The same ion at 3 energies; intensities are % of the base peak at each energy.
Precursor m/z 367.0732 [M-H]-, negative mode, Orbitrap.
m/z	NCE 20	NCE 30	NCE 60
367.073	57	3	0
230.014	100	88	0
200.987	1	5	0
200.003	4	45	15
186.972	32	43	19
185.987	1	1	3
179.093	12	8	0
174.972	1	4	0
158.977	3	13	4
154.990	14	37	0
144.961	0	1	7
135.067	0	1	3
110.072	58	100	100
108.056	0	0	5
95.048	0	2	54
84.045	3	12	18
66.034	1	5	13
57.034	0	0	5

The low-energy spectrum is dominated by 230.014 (C10H10Cl2NO-), the high-energy spectrum by 110.072 (C5H8N3-).
formula	C16H18Cl2N4O2
smiles	Cc1cc(NC(=O)N2CCOC(c3ccc(Cl)c(Cl)c3)C2)n(C)n1
name	2-(3,4-dichlorophenyl)-N-(1,3-dimethyl-1H-pyrazol-5-yl)morpholine-4-carboxamide
